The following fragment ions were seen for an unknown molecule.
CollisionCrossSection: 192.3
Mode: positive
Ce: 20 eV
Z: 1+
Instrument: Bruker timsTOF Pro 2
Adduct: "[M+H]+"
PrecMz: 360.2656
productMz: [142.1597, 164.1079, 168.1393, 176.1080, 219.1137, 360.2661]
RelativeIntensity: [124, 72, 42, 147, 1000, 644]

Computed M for [M+H]+: 360.2656 - 1.0073 = 359.2583
There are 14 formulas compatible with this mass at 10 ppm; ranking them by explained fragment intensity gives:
C21H33N3O2 +2.9 ppm, 100%
C16H34ClN7 +5.3 ppm, 92%
C11H31F2N9O2 +4.0 ppm, 81%
Second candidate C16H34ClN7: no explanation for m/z 168.1393. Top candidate C21H33N3O2: C10H18NO+.
Scoring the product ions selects C21H33N3O2 (mass error +2.9 ppm, RDBE 7).
Going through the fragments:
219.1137 C12H15N2O2+, loss of C9H19N
176.1080 C11H14NO+, loss of C10H20N2O
168.1393 C10H18NO+, loss of C11H16N2O
164.1079 C10H14NO+, loss of C11H20N2O
142.1597 C9H20N+, loss of C12H14N2O2
Fragmentation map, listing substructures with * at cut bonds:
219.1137 *C(=O)NCc1ccccc1N1CCOCC1
176.1080 *Cc1ccccc1N1CCOCC1
168.1393 *C(=O)N1CCC(C(C)(C)C)CC1
164.1079 *c1ccccc1N1CCOCC1
Record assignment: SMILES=CC(C)(C)C1CCN(C(=O)NCc2ccccc2N2CCOCC2)CC1; formula=C21H33N3O2
